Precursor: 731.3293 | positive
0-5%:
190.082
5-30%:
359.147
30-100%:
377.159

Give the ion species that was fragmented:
[2M+Na]+
Give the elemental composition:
C19H22N4O3
MS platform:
Bruker timsTOF Pro 2
CE:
60 eV
CCS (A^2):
269.0
